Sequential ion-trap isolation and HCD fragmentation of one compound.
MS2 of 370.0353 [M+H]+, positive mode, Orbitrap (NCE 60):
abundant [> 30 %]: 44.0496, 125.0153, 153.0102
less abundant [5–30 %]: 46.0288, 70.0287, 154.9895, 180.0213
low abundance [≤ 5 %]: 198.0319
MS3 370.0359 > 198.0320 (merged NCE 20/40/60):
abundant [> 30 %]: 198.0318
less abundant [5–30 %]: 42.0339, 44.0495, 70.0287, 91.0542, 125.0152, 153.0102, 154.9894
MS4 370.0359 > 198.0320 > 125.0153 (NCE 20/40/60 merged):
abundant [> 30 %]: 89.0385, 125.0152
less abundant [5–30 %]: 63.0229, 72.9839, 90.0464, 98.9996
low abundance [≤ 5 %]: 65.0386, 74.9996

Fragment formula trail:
C15H14Cl2N3O4+ -(C6H5ClN2O2)-> C9H9ClNO2+ -(C2H3NO2)-> C7H6Cl+
{"formula": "C15H13Cl2N3O4", "smiles": "NCCOc1ccc(Cl)cc1C(=O)Nc1ccc([N+](=O)[O-])cc1Cl"}
